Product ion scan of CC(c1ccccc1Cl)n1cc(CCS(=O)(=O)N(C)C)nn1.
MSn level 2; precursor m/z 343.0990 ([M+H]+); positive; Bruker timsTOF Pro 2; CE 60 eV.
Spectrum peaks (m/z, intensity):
- minor [0-5%]: 102.0471,96.0564
- moderate [5-30%]: 139.0316
- major [30-100%]: 103.0548,77.0396
